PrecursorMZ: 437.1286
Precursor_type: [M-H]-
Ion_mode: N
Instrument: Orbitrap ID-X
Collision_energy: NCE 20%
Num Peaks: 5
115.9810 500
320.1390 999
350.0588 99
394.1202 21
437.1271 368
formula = C22H22N4O4S
rdbe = 14
smiles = O=C1Nc2ccc(CN3C(=O)CSC3=O)cc2C1=Cc1cc(CN2CCOCC2)c[nH]1
